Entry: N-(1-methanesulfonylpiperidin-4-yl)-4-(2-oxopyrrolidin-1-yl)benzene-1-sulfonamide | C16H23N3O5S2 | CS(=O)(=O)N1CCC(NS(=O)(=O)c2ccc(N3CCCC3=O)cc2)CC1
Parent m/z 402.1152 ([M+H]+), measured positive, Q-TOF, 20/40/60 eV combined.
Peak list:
- 84.081 : 19 = C5H10N+
- 104.050 : 6 = C7H6N+
- 106.067 : 4 = C7H8N+
- 108.012 : 10 = C2H6NO2S+
- 115.055 : 4 = C9H7+
- 117.058 : 7 = C8H7N+
- 132.045 : 9 = C8H6NO+
- 132.081 : 4 = C9H10N+
- 160.076 : 84 = C10H10NO+
- 162.059 : 72 = C6H12NO2S+
- 162.092 : 3 = C10H12NO+
- 176.071 : 36
- 188.082 : 6
- 224.038 : 100 = C10H10NO3S+
- 241.065 : 22 = C10H13N2O3S+
- 402.116 : 42 = C16H24N3O5S2+
CCS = 182.8
